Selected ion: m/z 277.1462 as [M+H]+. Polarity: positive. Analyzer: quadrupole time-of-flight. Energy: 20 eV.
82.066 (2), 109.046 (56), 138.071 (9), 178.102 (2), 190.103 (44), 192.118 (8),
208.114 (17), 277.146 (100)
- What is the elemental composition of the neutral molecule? C14H17FN4O
- Do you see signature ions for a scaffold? 109.046 = fluorobenzyl
- Identify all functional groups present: alcohol, tertiary amine, benzene ring, pyrrolidine, aryl fluoride
- Which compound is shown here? 1-[(3-fluorophenyl)methyl]-3-[(1H-1,2,3-triazol-1-yl)methyl]pyrrolidin-3-ol
- Deduced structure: OC1(Cn2ccnn2)CCN(Cc2cccc(F)c2)C1
